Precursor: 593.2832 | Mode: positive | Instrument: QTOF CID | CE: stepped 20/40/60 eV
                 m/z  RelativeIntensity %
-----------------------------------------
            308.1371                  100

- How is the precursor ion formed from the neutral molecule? [2M+Na]+
- Exact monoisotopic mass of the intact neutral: 285.1477
- Anyone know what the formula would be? C16H19N3O2
- Parent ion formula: C32H38N6NaO4+
